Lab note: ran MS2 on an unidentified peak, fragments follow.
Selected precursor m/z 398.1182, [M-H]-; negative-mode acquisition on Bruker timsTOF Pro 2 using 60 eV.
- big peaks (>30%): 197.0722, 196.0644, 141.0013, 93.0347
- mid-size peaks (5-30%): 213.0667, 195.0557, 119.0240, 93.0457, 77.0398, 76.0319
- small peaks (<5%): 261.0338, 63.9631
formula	C20H21N3O4S
smiles	O=C(Nc1ccccn1)c1ccc(S(=O)(=O)N2CC3CC4CC3C2C4O)cc1
